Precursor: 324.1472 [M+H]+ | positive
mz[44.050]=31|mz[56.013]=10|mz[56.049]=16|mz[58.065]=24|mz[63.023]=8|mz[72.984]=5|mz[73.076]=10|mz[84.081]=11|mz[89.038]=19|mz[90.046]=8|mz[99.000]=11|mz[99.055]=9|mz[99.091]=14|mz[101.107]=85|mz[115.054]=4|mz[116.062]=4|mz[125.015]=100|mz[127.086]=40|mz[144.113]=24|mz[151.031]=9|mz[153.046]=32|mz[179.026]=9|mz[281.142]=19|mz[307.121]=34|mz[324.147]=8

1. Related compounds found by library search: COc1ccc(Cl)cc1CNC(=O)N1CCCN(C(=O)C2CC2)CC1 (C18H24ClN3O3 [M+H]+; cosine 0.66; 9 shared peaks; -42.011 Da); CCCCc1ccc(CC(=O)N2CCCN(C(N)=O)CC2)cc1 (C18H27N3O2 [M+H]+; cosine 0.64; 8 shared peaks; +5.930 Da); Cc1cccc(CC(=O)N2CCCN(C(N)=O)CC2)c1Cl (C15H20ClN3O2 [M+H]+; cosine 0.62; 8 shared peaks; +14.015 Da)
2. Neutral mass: 323.1401
3. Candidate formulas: C16H22ClN3O2 (-0.4 ppm), C9H22ClN9S (-2.5 ppm), C10H22F4N3O2P (+4.2 ppm); 15 CHNOPSFCl formulas within 5 ppm
4. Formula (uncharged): C16H22ClN3O2
5. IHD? 7
6. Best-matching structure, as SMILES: C1CN(C(=O)C(C)Cc2cccc(Cl)c2)CCCN1C(N)=O
7. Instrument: Orbitrap ID-X, MSn scans merged into one pseudo-MS2
8. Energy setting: NCE 20/30/40/60 merged
